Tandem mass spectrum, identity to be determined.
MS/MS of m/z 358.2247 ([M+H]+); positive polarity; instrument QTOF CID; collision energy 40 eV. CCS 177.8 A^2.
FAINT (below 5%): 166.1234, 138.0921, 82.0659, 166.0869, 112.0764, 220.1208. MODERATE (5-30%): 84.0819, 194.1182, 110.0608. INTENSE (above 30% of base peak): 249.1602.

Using [M+H]+, the arithmetic 358.2247 - 1.0073 gives 357.2174 Da for M.
29 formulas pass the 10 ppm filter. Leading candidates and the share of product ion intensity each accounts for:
C16H28FN5O3 -0.5 ppm, 100%
C17H32N3O3P -2.0 ppm, 100%
C10H29FN9O2P +2.3 ppm, 99%
C19H27N5O2 +2.7 ppm, 100%
C16H31N5O2S -6.8 ppm, 99%
Tie-break: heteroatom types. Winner C19H27N5O2 (+2.7 ppm, RDBE 9); runner-up C16H28FN5O3 needs more element kinds.
Going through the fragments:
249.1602 C14H21N2O2+, loss of C5H7N3
194.1182 C11H16NO2+, loss of C8H12N4
110.0608 C6H8NO+, loss of C13H20N4O
84.0819 C5H10N+, loss of C14H18N4O2
Bond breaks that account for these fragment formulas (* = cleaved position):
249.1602 *CC1CCCN1C(=O)Cc1c(CC)noc1CC
84.0819 *CC1CCCN1*
The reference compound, CCc1noc(CC)c1CC(=O)N1CCCC1Cn1cc(C2CC2)nn1, has the formula C19H27N5O2.
